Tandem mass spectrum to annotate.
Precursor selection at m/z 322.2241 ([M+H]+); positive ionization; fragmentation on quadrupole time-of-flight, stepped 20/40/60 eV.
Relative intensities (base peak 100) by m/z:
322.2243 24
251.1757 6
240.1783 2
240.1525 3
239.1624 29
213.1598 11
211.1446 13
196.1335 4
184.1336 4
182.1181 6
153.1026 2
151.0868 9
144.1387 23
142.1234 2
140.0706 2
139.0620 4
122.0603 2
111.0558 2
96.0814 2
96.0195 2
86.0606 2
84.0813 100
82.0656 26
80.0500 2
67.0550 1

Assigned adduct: [M+H]+. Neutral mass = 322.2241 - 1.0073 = 321.2168 Da.
Candidates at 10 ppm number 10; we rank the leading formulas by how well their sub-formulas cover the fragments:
C16H27N5O2 +1.1 ppm, 98%
C11H28ClN9 +3.7 ppm, 89%
C14H26F3N5 +8.7 ppm, 80%
C13H28FN5O3 -2.5 ppm, 69%
C14H32N3O3P -4.1 ppm, 69%
The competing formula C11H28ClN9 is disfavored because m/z 142.1234, explained by C16H27N5O2 as C8H16NO+, is not a subformula ion of it.
Since C16H27N5O2 explains more fragment intensity than any rival, it was chosen (+1.1 ppm, RDBE 6).
Taking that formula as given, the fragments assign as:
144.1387 C8H18NO+, loss of C8H10N4O
139.0620 C5H7N4O+, loss of C11H21NO
84.0813 C5H10N+, loss of C11H18N4O2; tetrahydropyridinium (piperidine type)
82.0656 C5H8N+, loss of C11H20N4O2
Fragment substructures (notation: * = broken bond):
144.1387 *N1CCOCC1CC(C)C
84.0813 *C1CCNCC1
82.0656 *C1CCNCC1
Answer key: 3-(2-methylpropyl)-4-[1-(piperidin-4-yl)-1H-1,2,3-triazole-4-carbonyl]morpholine (C16H27N5O2); SMILES CC(C)CC1COCCN1C(=O)c1cn(C2CCNCC2)nn1
